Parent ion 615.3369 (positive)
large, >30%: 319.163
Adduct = [2M+Na]+
Formula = C15H24N2O4
Instrument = Bruker timsTOF Pro 2
Collision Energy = 40 eV
Ccs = 232.0
